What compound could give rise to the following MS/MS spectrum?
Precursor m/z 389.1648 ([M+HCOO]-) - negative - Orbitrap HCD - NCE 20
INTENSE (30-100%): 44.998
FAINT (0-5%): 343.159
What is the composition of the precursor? C19H25N4O3S-. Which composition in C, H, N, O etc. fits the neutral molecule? C18H24N4OS. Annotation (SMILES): CC(C)(C)NC(=O)C1CCN(c2ncnc3sc4c(c23)CCC4)C1.
